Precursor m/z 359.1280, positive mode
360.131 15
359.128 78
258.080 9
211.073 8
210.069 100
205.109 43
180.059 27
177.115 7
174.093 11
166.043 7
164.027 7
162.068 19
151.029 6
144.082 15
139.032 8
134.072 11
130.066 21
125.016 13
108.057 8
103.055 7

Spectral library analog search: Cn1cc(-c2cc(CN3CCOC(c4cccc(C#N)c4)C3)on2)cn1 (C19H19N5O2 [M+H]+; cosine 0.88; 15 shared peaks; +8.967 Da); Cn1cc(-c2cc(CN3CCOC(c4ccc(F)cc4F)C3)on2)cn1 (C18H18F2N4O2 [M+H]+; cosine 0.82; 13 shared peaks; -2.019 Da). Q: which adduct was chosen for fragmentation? [M+H]+. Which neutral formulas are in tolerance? C12H23FN2O7S (-0.8 ppm), C10H17F3N6O5 (-1.5 ppm), C18H19ClN4O2 (+3.0 ppm); 96 CHNOPSFCl formulas within 10 ppm. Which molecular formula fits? C18H19ClN4O2. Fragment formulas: 210.069 C11H13ClNO+, 180.059 C10H11ClN+, 144.082 C10H10N+, 130.066 C9H8N+, 125.016 C7H6Cl+. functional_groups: tertiary amine, benzene ring, morpholine, pyrazole, aryl chloride. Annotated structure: Cn1cc(-c2cc(CN3CCOC(c4ccccc4Cl)C3)on2)cn1. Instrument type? Bruker timsTOF Pro 2. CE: stepped 20/40/60 eV. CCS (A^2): 190.7.
